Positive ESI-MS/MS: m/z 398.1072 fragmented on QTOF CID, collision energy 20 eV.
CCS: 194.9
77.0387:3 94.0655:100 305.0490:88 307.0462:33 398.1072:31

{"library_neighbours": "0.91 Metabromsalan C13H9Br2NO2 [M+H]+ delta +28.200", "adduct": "[M+H]+", "formula": "C21H17ClFN3O2", "fragments": "305.0490 C15H11ClFN2O2+, 94.0655 C6H8N+", "rdbe": "14", "groups": "amide, urea, benzene ring, aryl fluoride, aryl chloride", "smiles": "Cc1ccc(NC(=O)Nc2ccccc2)cc1NC(=O)c1ccc(F)cc1Cl"}
